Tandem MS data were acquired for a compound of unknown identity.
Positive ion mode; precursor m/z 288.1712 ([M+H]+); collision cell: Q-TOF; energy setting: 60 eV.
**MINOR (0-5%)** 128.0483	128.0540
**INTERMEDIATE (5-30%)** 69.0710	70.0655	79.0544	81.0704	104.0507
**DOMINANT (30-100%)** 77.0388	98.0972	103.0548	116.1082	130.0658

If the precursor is [M+H]+, then M = 288.1712 - 1.0073 = 287.1639 Da.
My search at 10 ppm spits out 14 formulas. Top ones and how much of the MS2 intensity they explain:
C9H21N9S -0.5 ppm, 88%
C7H23FN7O2P +1.5 ppm, 67%
C16H21N3O2 +1.9 ppm, 99%
C9H18FN9O +7.3 ppm, 87%
C13H25N3O2S -9.8 ppm, 59%
Most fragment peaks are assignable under C16H21N3O2, so it is kept (+1.9 ppm, RDBE 8).
Fragment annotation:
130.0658 C9H8N+, loss of C7H14N2O2
116.1082 C6H14NO+, loss of C10H8N2O
104.0507 C7H6N+, loss of C9H16N2O2
103.0548 C8H7+, loss of C8H15N3O2
98.0972 C6H12N+, loss of C10H10N2O2
81.0704 C6H9+, loss of C10H13N3O2
79.0544 C6H7+, loss of C10H15N3O2
77.0388 C6H5+, loss of C10H17N3O2; phenyl
69.0710 C5H9+, loss of C11H13N3O2
Interpreted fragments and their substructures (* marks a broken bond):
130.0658 *CCc1cccc(C#N)c1
116.1082 *N1CCC(CO)CC1
104.0507 *c1cccc(C#N)c1
103.0548 *CCc1cccc(*)c1
Answer: C16H21N3O2, c1ccc(C#N)cc1CCNC(=O)N1CCC(CO)CC1
